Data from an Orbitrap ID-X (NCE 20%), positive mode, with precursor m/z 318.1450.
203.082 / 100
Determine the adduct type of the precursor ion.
[M+H]+
Calculate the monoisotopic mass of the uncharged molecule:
317.1376
Formulas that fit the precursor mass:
C16H19N3O4 (+0.5 ppm), C11H22F3N3O2S (-2.4 ppm), C13H20FN3O5 (-3.1 ppm), C17H15N7 (-3.7 ppm), C17H20FN3S (+4.8 ppm); 21 CHNOPSFCl formulas within 5 ppm
Which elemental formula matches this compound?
C16H19N3O4
Structural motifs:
carboxylic acid; amide; pyrrolidine
Any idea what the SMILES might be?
Cc1cc(-n2c(C)cc(C(=O)N3CCCC3C(=O)O)c2C)no1
